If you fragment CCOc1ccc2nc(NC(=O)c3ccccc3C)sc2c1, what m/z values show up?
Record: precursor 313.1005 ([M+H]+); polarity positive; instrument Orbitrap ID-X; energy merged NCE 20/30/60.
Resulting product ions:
M/Z        Height
---------------------
91.0538    0.43
109.0645   0.11
119.0490   1.00
313.1003   0.24
